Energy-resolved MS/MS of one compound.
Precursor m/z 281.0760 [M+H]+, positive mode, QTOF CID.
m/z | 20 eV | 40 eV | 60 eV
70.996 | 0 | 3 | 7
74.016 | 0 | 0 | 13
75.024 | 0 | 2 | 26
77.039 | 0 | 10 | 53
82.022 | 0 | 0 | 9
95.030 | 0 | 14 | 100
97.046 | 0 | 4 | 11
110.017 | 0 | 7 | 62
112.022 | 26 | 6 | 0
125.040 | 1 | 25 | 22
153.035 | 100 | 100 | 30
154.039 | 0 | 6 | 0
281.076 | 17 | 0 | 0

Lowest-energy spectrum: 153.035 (C8H6FO2+) on top. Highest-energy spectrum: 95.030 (C6H4F+) on top.
Product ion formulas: 153.035 C8H6FO2+, 125.040 C7H6FO+, 110.017 C6H3FO+, 97.046 C6H6F+, 95.030 C6H4F+. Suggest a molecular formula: C13H13FN2O2S. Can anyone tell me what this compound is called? 3-fluoro-4-methoxy-N-[(2-methyl-1,3-thiazol-4-yl)methyl]benzamide. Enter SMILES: COc1ccc(C(=O)NCc2csc(C)n2)cc1F.
